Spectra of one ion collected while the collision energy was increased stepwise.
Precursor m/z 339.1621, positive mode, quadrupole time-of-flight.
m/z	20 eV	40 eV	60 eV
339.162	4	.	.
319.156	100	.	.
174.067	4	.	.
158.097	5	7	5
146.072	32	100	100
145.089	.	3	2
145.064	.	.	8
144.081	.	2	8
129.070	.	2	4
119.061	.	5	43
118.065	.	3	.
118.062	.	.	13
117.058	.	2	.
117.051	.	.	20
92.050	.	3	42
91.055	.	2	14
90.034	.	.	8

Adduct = [M+H]+
Fragments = 319.156 C19H19N4O+, 91.055 C7H7+
Formula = C19H19FN4O
Smiles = Cc1cnc2c(cnn2CC(=O)N2CCC(F)(c3ccccc3)C2)c1
